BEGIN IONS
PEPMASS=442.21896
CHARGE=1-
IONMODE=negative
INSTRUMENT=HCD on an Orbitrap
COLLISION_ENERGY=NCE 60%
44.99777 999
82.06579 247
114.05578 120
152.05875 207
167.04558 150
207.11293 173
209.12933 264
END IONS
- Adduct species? [M+HCOO]-
- Neutral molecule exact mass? 397.2213
- Possible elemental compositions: C22H36ClNOS (+0.4 ppm), C14H32ClN7O4 (+0.8 ppm), C19H31N3O6 (-1.3 ppm), C19H37ClFNO2S (-2.5 ppm); 27 CHNOPSFCl formulas within 5 ppm
- Neutral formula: C19H31N3O6
- Annotate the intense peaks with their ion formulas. 209.12933 C11H17N2O2-; 207.11293 C11H15N2O2-; 152.05875 C7H8N2O2-; 114.05578 C5H8NO2-; 82.06579 C5H8N-; 44.99777 CHO2-
- What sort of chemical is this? Organic acids and derivatives > Carboxylic acids and derivatives > Amino acids, peptides, and analogues
- Elucidated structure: CCCNC(=O)C1OC1C(=O)NC(C(=O)N1CCCC1C(=O)OC)C(C)CC
